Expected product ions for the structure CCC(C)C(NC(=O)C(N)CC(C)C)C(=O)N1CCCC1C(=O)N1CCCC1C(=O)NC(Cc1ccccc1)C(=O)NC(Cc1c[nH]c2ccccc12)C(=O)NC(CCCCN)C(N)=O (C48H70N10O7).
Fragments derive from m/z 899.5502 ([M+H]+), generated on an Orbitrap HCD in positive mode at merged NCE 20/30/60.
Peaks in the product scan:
STRONG: 70.065; 120.080; 673.381 | MEDIUM: 84.081; 86.096; 98.060; 126.055; 129.102; 132.081; 159.092; 170.060; 175.087; 217.134; 227.175; 245.128; 315.181; 342.181; 528.260; 656.355; 899.547
